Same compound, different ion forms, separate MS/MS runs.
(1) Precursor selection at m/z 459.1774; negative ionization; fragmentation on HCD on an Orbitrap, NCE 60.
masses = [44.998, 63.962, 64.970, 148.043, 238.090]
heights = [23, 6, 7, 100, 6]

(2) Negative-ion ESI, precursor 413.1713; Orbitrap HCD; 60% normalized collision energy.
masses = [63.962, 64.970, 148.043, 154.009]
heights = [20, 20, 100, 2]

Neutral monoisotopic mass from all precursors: 414.1792 from 459.1774 as [M+HCOO]-; 414.1786 from 413.1713 as [M-H]-.
- What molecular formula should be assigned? C20H28F2N2O3S
- Fragment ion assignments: from the [M-H]- precursor, 148.043 C5H10NO2S-; 64.970 HO2S-; 63.962 O2S-
- Any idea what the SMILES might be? C1CCN(S(=O)(=O)c2ccc(C)c(C(=O)NCC3CCC(F)(F)CC3)c2)CC1
